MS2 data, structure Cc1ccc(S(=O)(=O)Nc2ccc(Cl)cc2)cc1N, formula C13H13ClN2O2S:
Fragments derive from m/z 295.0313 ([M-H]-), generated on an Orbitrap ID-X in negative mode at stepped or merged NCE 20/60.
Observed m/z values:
s above 30% of base peak: 125.0031 126.0109 295.0310
w below 5%: 231.0686
